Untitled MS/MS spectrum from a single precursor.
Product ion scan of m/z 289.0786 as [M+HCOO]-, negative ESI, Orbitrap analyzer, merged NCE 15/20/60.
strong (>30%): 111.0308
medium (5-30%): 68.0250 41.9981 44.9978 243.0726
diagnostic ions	41.9981 = cyanate
formula	C8H12N4O5
class	Triazole ribonucleosides and ribonucleotides
name	ribavirin
smiles	NC(=O)c1ncn(C2OC(CO)C(O)C2O)n1
main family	Trichocomaceae
